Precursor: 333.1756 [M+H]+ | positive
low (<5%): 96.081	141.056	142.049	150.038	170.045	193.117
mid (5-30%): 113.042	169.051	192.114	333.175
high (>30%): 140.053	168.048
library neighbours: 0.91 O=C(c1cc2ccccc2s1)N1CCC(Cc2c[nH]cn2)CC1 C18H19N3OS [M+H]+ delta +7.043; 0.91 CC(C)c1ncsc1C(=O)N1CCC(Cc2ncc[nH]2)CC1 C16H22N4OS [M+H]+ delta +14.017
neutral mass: 332.1671
formula: C17H24N4OS
smiles: Cn1ccnc1C1CCCN(C(=O)c2scnc2C(C)(C)C)C1
instrument: Bruker timsTOF Pro 2
collision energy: 40 eV
ccs: 176.9
